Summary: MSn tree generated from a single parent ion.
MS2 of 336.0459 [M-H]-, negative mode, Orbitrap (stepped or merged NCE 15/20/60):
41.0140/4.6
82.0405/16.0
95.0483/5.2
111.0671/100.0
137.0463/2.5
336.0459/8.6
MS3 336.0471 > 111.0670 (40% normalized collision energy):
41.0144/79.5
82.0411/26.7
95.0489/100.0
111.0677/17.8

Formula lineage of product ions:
C13H15BrN5O- -(C9H8BrNO)-> C4H7N4-
Q: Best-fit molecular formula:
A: C13H16BrN5O
Q: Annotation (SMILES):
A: Cc1nc(CNC(=O)NC(C)c2ccc(Br)cc2)n[nH]1
Q: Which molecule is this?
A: 1-[1-(4-bromophenyl)ethyl]-3-[(3-methyl-1H-1,2,4-triazol-5-yl)methyl]urea
